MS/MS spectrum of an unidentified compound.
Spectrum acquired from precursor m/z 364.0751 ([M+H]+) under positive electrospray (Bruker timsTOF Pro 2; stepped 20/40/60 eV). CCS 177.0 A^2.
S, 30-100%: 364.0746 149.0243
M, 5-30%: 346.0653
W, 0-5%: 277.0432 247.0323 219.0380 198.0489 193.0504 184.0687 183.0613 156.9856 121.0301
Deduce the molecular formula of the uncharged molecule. C18H15ClFNO4. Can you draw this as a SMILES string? O=C(c1cccc2c1OCO2)N1CCOC(c2ccc(F)cc2Cl)C1.
